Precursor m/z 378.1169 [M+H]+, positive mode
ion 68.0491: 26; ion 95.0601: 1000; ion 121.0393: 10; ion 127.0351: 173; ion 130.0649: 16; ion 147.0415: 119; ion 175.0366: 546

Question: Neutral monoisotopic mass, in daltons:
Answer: 377.1100
Question: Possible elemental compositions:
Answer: C13H19F4NO7 (-0.4 ppm), C14H18ClF6N3 (+0.7 ppm), C17H14F3N5O2 (-0.9 ppm), C13H23Cl2F2N3O3 (+3.1 ppm), C21H22Cl2FN (-4.5 ppm); 59 CHNOPSFCl formulas within 5 ppm
Question: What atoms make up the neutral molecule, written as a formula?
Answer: C17H14F3N5O2
Question: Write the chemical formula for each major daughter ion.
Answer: 175.0366 C8H6F3O+, 147.0415 C7H6F3+, 127.0351 C7H5F2+, 95.0601 C5H7N2+
Question: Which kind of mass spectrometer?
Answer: Orbitrap ID-X
Question: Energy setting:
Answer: 60% (normalized)
